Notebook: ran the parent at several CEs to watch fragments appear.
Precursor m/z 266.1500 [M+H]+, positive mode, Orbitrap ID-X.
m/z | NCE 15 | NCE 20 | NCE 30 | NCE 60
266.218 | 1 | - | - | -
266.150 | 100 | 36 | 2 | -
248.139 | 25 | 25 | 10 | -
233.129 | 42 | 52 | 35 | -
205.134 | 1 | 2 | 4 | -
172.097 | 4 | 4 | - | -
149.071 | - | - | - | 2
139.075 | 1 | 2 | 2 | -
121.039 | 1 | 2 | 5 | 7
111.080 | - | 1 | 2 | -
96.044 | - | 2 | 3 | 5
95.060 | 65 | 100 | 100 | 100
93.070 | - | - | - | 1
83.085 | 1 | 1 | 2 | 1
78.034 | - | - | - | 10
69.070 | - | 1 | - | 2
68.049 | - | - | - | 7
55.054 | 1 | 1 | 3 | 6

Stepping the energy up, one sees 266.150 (C13H20N3O3+) lose its lead to 95.060 (C5H7N2+).
formula: C13H19N3O3
class: Pyridines and derivatives
name: pyroxamide
smiles: O=C(CCCCCCC(=O)Nc1cccnc1)NO
